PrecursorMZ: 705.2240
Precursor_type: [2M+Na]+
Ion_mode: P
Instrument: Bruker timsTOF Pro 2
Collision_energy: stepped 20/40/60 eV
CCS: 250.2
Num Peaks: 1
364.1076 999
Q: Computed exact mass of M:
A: 341.1176
Q: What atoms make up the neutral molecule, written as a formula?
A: C18H16FN3O3
